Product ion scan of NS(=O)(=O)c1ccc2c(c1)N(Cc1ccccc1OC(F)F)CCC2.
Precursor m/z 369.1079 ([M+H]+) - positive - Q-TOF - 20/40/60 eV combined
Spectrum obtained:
ions <- data.frame(mz = c(83.030, 91.055, 107.050, 109.045, 157.047, 211.054, 243.061, 289.128, 369.109),
  RelativeIntensity = c(0.106, 0.049, 0.043, 1.000, 0.948, 0.103, 0.041, 0.081, 0.110))
